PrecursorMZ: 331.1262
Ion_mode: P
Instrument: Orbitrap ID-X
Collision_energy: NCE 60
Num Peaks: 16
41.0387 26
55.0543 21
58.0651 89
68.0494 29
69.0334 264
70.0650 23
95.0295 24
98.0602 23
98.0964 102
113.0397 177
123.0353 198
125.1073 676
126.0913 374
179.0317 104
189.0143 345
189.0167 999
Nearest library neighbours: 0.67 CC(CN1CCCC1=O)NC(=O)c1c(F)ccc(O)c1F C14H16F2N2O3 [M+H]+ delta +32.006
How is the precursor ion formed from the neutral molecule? [M+H]+
Which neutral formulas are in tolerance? C12H22Cl2F2N4 (-0.1 ppm), C15H17F3N2O3 (-0.6 ppm), C18H19FN2OS (-3.9 ppm), C23H19Cl (+4.2 ppm); 36 CHNOPSFCl formulas within 5 ppm
Based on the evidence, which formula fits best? C15H17F3N2O3
Formula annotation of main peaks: 189.0167 C8H4F3O2+, 126.0913 C7H12NO+, 125.1073 C7H13N2+, 98.0964 C6H12N+, 69.0334 C4H5O+
Any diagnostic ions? 70.0650 = pyrrolinium (proline/pyrrolidine immonium)
What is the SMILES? CC(CN1CCCC1=O)NC(=O)c1ccc(OC(F)(F)F)cc1
